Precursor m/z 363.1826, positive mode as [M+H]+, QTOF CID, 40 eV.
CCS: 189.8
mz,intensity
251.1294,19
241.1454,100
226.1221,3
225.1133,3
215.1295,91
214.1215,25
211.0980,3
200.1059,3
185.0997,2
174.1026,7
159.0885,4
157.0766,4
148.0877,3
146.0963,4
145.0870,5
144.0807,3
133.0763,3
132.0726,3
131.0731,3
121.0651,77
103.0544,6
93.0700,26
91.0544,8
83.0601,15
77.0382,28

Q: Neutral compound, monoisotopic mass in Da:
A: 362.1743
Q: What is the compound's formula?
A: C21H22N4O2
Q: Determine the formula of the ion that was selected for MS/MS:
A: C21H23N4O2+
Q: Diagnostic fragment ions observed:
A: 77.0382 = phenyl
Q: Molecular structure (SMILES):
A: Cc1ccc(NC(=O)C(C)Oc2ccccc2)c(-c2nc(C3CC3)n[nH]2)c1
